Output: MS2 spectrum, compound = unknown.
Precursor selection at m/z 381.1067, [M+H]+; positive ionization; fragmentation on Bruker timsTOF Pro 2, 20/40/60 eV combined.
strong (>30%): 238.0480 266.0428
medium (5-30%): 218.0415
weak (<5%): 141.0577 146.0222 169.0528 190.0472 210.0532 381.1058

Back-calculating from [M+H]+, 381.1067 - 1.0073 yields a neutral mass of 380.0994 Da.
Tolerance 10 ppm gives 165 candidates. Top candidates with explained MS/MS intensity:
C13H13FN8O5 +0.3 ppm, 100%
C14H17N6O5P -1.0 ppm, 100%
C15H17ClN6O4 -1.5 ppm, 100%
C18H15F3N2O4 +2.7 ppm, 100%
C13H13FN8O5 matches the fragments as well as C18H15F3N2O4; still, the formula is C18H15F3N2O4 (+2.7 ppm, RDBE 11).
Subformula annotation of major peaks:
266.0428 C13H7F3NO2+, loss of C5H9NO2
238.0480 C12H7F3NO+, loss of C6H9NO3
218.0415 C12H6F2NO+, loss of C6H10FNO3
146.0222 C6H3F3N+, loss of C12H13NO4
Structural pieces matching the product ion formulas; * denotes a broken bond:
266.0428 *C(=O)c1ccc(Oc2ccc(C(F)(F)F)cn2)cc1
238.0480 *c1ccc(Oc2ccc(C(F)(F)F)cn2)cc1
146.0222 *c1ccc(C(F)(F)F)cn1
Pretty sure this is O=C(O)C1CCCN1C(=O)c1ccc(Oc2ccc(C(F)(F)F)cn2)cc1 - formula checks out as C18H15F3N2O4.
